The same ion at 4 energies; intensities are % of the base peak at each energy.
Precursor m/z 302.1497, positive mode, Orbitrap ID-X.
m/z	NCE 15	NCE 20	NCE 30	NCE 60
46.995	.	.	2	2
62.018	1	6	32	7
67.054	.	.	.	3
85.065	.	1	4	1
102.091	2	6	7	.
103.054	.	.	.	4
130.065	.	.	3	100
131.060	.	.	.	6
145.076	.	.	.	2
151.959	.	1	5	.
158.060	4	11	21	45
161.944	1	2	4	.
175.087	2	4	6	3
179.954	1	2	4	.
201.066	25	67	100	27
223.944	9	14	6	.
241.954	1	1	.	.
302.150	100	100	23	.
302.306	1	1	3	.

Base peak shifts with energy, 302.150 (C16H20N3O3+) first, then 130.065 (C9H8N+) at the top of the ramp.
{"adduct": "[M+H]+", "fragments": "201.066 C11H9N2O2+, 158.060 C10H8NO+, 130.065 C9H8N+", "formula": "C16H19N3O3", "smiles": "O=C(NCc1cccnc1-c1ccco1)NC1CCOCC1"}
